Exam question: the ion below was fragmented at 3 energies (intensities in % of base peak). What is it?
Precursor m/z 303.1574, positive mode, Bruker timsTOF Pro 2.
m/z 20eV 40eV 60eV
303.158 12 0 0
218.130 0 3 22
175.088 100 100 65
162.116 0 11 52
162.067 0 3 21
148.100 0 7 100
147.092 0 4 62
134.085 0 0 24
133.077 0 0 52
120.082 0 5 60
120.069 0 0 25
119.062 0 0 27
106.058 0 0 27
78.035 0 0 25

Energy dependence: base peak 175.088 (C10H11N2O+) at low CE -> 148.100 (C9H12N2+) at high CE.
adduct: [M+H]+
fragments: 218.130 C12H16N3O+; 175.088 C10H11N2O+; 162.067 C8H8N3O+; 148.100 C9H12N2+; 147.092 C9H11N2+; 134.085 C8H10N2+; 133.077 C8H9N2+; 120.069 C7H8N2+
formula: C14H18N6O2
smiles: Nc1noc(CCNC(=O)c2ccc(N3CCCC3)nc2)n1
